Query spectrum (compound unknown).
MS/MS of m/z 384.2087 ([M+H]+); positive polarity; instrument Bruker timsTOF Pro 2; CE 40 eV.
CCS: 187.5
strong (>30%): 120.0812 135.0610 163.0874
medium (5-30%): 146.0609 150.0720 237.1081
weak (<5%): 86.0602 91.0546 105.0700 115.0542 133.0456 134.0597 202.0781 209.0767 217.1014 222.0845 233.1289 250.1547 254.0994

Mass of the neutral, [M+H]+ basis: 384.2087 - 1.0073 = 383.2014 Da
Elemental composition C22H26FN3O2 (+1.4 ppm, RDBE 11), picked from 54 formulas within 10 ppm.
Peak-by-peak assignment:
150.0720 C9H9FN+, loss of C13H18N2O2
135.0610 C9H8F+, loss of C13H19N3O2
134.0597 C8H8NO+, loss of C14H19FN2O
133.0456 C9H6F+, loss of C13H21N3O2
120.0812 C8H10N+, loss of C14H17FN2O2
105.0700 C8H9+, loss of C14H18FN3O2
Substructures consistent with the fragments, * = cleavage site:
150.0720 *NC1CCc2c(F)cccc21
135.0610 *C1CCc2c(F)cccc21
134.0597 *C(=O)NCc1cccc(*)c1
133.0456 *C1CCc2c(F)cccc21
Structure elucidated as C1CN(Cc2cccc(CNC(=O)NC3CCc4c(F)cccc43)c2)CCO1; its formula is C22H26FN3O2.
